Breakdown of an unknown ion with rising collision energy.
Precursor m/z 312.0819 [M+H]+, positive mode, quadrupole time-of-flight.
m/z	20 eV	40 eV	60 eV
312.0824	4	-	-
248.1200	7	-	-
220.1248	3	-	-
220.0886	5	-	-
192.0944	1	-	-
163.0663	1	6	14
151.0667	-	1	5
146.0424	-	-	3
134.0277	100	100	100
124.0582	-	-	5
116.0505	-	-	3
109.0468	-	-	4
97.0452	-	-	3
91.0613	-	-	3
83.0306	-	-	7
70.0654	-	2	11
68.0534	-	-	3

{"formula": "C13H14FN3O3S", "smiles": "S1(=O)(=O)CCCN1Cc1nc(-c2ccc(C)cc2F)no1"}
